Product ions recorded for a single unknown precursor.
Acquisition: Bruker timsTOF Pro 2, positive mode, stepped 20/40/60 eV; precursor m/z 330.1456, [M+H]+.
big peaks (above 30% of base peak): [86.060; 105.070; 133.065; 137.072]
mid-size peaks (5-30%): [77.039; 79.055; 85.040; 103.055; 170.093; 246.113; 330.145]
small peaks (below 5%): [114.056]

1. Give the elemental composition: C17H19N3O4
2. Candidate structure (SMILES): Cc1nnc(C2COCCN2C(=O)C2Oc3ccccc3C2C)o1
